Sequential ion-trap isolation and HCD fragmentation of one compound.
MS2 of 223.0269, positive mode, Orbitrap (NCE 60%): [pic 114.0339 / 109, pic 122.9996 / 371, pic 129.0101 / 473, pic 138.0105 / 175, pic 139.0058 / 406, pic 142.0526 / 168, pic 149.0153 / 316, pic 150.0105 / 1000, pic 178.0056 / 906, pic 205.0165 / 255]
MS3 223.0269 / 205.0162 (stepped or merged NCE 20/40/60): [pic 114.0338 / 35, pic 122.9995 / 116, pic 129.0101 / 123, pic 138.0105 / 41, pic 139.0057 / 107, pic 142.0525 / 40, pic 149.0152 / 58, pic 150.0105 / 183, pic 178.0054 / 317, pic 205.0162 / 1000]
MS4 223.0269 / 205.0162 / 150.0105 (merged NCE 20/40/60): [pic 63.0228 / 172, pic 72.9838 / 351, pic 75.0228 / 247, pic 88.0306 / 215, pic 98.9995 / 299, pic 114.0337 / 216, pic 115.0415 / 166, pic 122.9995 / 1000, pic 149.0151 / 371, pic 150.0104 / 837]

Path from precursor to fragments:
C10H8ClN2O2+, minus H2O gives C10H6ClN2O+, minus C2HNO gives C8H5ClN+
- Which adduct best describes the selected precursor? [M+H]+
- Predicted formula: C10H7ClN2O2
- Putative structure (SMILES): O=C(O)c1cn[nH]c1-c1cccc(Cl)c1
